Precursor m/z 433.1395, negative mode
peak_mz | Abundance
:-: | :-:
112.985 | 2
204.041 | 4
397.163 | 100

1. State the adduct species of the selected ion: [M+Cl]-
2. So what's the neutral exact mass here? 398.1703
3. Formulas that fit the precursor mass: C17H30ClF2N2O2P (-0.1 ppm), C19H22N6O4 (-0.4 ppm), C12H27F4N4O4P (-1.3 ppm); 57 CHNOPSFCl formulas within 5 ppm
4. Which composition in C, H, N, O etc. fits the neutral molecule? C19H22N6O4
5. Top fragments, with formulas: 397.163 C19H21N6O4-, 204.041 C9H6N3O3-
6. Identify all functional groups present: amide; nitro; benzene ring; indole; pyrazole
7. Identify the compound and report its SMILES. Cc1[nH]ncc1CCCNC(=O)CCNC(=O)c1cc2cccc([N+](=O)[O-])c2[nH]1
8. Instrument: Orbitrap ID-X
9. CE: NCE 20%
